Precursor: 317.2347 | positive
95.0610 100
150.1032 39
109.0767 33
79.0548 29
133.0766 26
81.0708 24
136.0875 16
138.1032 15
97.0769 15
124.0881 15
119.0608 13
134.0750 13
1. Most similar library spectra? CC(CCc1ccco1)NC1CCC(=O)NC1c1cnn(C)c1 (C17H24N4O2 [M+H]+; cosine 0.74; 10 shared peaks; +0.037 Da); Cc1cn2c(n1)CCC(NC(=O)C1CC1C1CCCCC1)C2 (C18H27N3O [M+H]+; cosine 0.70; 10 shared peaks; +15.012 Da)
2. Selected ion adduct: [M+H]+
3. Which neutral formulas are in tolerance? C16H33N2O2P (-1.7 ppm), C18H28N4O (+3.5 ppm), C13H28F4N4 (+7.6 ppm); 10 CHNOPSFCl formulas within 10 ppm
4. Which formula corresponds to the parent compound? C18H28N4O
5. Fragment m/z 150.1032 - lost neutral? C10H17NO
6. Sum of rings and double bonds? 7
7. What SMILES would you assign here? CN1C(=O)CCC(NC2CCC3(CC2)CC3)C1c1ccnn1C
8. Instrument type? Bruker timsTOF Pro 2
9. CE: 60 eV
10. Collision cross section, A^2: 178.6
